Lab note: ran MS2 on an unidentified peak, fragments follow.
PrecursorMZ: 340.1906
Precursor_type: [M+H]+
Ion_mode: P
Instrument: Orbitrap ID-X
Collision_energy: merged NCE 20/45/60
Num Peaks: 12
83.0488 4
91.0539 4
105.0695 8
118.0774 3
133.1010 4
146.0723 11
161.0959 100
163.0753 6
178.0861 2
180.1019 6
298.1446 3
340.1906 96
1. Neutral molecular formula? C21H25NO3
2. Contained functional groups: amide, benzene ring
3. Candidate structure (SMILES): CCCc1cc2c(cc1NC(=O)c1ccc(C(C)(C)C)cc1)OCO2
